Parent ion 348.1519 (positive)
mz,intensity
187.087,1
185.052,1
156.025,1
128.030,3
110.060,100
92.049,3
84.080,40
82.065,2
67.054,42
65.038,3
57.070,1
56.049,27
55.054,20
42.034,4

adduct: [M+H]+
formula: C18H19F2N3O2
diagnostic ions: 84.080 = tetrahydropyridinium (piperidine type)
rdbe: 10
smiles: Cc1cccc(OC2CCN(C(=O)Nc3c(F)cccc3F)CC2)n1
instrument: Orbitrap ID-X
collision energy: 60% (normalized)
